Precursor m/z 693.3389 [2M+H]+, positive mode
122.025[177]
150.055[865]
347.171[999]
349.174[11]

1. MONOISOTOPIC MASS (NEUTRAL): 346.1641
2. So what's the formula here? C17H22N4O4
3. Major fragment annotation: 347.171 C17H23N4O4+; 150.055 C8H8NO2+; 122.025 C6H4NO2+
4. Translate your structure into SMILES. CCOc1ccc(C(=O)N2CCOC(c3nnc(C(C)C)o3)C2)cn1
5. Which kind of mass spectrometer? Bruker timsTOF Pro 2
6. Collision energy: 20/40/60 eV combined
7. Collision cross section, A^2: 254.3
